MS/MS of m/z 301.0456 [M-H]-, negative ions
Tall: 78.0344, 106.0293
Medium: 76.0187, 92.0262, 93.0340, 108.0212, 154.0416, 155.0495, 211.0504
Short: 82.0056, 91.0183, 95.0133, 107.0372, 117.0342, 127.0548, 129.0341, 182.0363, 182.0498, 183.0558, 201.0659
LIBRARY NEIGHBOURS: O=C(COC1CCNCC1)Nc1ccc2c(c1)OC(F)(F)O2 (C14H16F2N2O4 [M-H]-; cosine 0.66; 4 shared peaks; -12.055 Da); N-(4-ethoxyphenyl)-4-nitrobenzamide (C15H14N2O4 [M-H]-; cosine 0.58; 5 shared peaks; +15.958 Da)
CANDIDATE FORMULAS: C15H11FN2O2S (+1.2 ppm), C14H10N2O6 (-3.3 ppm), C18H10N2OS (+4.9 ppm); 31 CHNOPSFCl formulas within 5 ppm
FORMULA: C14H10N2O6
FRAGMENTS: 211.0504 C12H7N2O2-; 106.0293 C6H4NO-; 92.0262 C6H4O-
NAME: Olsalazine
SMILES: O=C(O)c1cc(N=Nc2ccc(O)c(C(=O)O)c2)ccc1O
INSTRUMENT: Orbitrap ID-X
COLLISION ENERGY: 60% (normalized)
